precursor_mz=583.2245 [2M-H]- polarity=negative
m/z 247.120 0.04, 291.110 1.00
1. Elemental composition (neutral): C13H16N4O4
2. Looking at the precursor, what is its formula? C26H31N8O8-
3. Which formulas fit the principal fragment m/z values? 291.110 C13H15N4O4-, 247.120 C12H15N4O2-
4. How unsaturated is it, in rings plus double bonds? 8
5. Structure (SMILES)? Cc1onc(C)c1C(C)C(=O)Nc1cnn(CC(=O)O)c1
6. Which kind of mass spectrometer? Bruker timsTOF Pro 2
7. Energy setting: 20 eV
8. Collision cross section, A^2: 237.5
